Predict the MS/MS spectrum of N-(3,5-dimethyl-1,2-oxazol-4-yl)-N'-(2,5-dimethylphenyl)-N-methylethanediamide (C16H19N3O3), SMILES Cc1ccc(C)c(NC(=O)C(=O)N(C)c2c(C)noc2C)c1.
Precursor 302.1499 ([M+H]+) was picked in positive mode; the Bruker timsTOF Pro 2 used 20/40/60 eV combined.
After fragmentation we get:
77.0393 | 6 <C6H5+>;
79.0547 | 5;
86.0606 | 11;
105.0705 | 18 <C8H9+>;
113.0715 | 19 <C5H9N2O+>;
120.0812 | 7 <C8H10N+>;
148.0763 | 12 <C9H10NO+>;
155.0826 | 100 <C7H11N2O2+>
CCS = 176.1
